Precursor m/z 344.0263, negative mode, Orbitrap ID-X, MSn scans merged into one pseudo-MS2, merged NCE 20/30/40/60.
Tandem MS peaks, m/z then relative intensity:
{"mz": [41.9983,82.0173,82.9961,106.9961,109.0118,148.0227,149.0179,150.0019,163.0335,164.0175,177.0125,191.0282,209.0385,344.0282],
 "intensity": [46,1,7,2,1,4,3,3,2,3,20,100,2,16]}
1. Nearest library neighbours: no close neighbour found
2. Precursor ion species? [M-H]-
3. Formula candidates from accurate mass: C16H12ClN3O2S (-0.9 ppm), C11H9F2N5O4S (-2.2 ppm), C10H7F3N7O2P (-4.4 ppm); 56 CHNOPSFCl formulas within 5 ppm
4. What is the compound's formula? C16H12ClN3O2S
5. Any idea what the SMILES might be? O=C(Cn1cnc(-c2cccs2)cc1=O)Nc1ccccc1Cl
